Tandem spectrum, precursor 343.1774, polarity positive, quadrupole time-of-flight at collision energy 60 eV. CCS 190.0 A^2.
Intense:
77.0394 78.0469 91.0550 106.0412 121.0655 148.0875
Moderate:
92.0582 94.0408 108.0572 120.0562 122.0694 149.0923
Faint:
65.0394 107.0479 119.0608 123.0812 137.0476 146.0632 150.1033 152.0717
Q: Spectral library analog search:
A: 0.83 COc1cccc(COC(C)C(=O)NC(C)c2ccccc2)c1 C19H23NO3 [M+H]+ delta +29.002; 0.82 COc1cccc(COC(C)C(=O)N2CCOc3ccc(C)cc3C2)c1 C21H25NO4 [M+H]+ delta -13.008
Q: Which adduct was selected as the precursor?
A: [M+H]+
Q: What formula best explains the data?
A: C18H22N4O3
Q: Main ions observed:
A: 121.0655 C8H9O+, 91.0550 C7H7+, 77.0394 C6H5+
Q: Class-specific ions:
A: 91.0550 = benzyl/tropylium; 77.0394 = phenyl
Q: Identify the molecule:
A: N-[(2,5-dimethoxyphenyl)methyl]-2-(pyrrolidin-1-yl)pyrimidine-4-carboxamide
Q: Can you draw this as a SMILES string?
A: COc1ccc(OC)c(CNC(=O)c2ccnc(N3CCCC3)n2)c1
